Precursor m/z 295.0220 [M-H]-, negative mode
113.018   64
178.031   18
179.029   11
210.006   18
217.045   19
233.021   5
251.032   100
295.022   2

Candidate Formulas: C12H9F5OS (-0.5 ppm), C12H12N2O3S2 (+1.2 ppm), C9H13O9P (-1.5 ppm), C15H8F4S (+3.4 ppm), C8H13Cl2F3N2O2 (-4.5 ppm); 74 CHNOPSFCl formulas within 10 ppm
Formula: C12H12N2O3S2
Fragments: 251.032 C11H11N2OS2-; 233.021 C11H9N2S2-; 113.018 C4H5N2S-
Neutral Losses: CO2 (carbon dioxide) to 251.032
Smiles: Cc1cc(C(=O)NCc2nc(C(=O)O)cs2)c(C)s1
Name: 2-{[(2,5-dimethylthiophen-3-yl)formamido]methyl}-1,3-thiazole-4-carboxylic acid
Instrument: Bruker timsTOF Pro 2
Collision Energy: 20 eV
Ccs: 173.0
